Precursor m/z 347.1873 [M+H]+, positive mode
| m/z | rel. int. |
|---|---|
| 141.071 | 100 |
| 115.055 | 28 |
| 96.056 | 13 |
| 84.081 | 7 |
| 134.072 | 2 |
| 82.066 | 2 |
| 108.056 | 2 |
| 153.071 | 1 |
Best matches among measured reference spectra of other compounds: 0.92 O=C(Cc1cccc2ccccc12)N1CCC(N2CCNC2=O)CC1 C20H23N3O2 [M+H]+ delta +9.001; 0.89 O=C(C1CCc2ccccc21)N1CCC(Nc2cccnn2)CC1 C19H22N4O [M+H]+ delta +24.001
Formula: C21H22N4O
Which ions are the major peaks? 141.071 C11H9+; 96.056 C4H6N3+; 84.081 C5H10N+
Class-specific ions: 84.081 = tetrahydropyridinium (piperidine type)
Present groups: amide; benzene ring; piperidine
Structural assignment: O=C(Cc1cccc2ccccc12)N1CCC(Nc2cccnn2)CC1
MS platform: Bruker timsTOF Pro 2
Collision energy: 60 eV
Collision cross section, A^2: 174.5
